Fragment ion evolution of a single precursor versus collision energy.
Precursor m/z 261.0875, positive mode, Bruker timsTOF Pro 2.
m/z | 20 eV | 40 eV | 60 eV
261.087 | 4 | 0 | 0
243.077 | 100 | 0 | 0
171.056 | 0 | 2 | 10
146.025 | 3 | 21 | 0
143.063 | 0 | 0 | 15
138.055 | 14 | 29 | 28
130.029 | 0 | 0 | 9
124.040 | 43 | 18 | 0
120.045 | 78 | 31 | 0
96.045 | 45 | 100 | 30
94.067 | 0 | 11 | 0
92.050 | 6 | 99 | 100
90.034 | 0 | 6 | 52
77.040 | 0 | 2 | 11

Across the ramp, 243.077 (C13H11N2O3+) is the base peak at the low end and 92.050 (C6H6N+) at the high end.
Anyone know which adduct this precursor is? [M+H]+
Predicted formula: C13H12N2O4
Connectivity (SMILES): Cc1cc(CC(=O)Nc2cccc(C(=O)O)c2)no1
